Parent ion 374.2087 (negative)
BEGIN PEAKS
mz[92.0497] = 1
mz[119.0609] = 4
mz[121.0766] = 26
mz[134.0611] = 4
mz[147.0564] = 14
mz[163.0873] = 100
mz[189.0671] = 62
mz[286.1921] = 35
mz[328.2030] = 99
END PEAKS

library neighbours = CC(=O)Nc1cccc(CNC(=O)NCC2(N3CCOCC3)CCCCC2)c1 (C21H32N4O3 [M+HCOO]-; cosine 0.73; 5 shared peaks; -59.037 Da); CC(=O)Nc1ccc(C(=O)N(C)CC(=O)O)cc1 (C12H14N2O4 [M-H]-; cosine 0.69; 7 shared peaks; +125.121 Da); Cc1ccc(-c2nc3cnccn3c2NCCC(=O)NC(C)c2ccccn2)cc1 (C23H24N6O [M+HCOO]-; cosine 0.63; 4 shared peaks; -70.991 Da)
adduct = [M+HCOO]-
candidate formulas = C19H27N3O2 (+0.5 ppm), C12H27N9S (-1.6 ppm), C14H30F3N3S (-2.3 ppm), C18H32ClNO2 (-5.0 ppm), C17H26F3N3 (+7.9 ppm); 19 CHNOPSFCl formulas within 10 ppm
formula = C19H27N3O2
fragments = 328.2030 C19H26N3O2-; 189.0671 C10H9N2O2-; 163.0873 C9H11N2O-
neutral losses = CH2O2 (formic acid from the adduct) to 328.2030
groups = amide, urea, benzene ring
smiles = CC(=O)Nc1cccc(CNC(=O)NC(C)C2CC3CCC2C3)c1
instrument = Bruker timsTOF Pro 2
collision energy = 40 eV
ccs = 191.6
